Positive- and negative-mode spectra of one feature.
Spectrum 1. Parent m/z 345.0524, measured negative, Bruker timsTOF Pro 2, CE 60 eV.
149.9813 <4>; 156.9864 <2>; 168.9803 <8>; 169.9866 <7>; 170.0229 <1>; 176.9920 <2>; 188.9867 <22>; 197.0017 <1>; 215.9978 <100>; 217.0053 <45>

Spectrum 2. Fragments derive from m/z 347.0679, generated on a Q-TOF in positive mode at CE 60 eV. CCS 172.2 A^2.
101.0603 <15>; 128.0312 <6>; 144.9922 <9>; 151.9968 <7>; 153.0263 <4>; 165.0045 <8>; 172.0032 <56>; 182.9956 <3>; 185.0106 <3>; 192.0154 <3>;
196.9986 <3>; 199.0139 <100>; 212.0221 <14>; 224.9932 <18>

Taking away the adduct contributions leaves 346.0597 from 345.0524 as [M-H]-; 346.0606 from 347.0679 as [M+H]+.
Q: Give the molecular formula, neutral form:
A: C14H13F3N2O3S
Q: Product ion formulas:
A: from the [M+H]+ precursor, 224.9932 C9H3F2N2OS+; 185.0106 C8H5F2NS+; 165.0045 C8H4FNS+; 101.0603 C5H9O2+
Q: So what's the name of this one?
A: rac-(2R,3R)-3-methyl-N-[4-(trifluoromethyl)-1,3-benzothiazol-2-yl]-1,4-dioxane-2-carboxamide
Q: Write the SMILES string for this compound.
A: CC1OCCOC1C(=O)Nc1nc2c(C(F)(F)F)cccc2s1
